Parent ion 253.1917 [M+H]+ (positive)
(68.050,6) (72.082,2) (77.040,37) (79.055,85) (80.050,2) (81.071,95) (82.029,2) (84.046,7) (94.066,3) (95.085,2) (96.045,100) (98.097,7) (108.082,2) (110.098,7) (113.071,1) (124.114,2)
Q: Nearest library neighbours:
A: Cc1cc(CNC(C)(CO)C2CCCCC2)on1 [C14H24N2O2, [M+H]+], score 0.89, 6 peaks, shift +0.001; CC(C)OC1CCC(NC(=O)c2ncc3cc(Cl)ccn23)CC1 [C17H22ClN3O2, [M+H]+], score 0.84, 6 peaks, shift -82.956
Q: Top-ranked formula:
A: C14H24N2O2
Q: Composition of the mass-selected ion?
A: C14H25N2O2+
Q: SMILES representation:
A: Cc1cc(CN(C(C)C)C2CCCCC2O)on1
Q: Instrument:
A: Bruker timsTOF Pro 2
Q: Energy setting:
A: 60 eV
Q: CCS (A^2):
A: 158.7
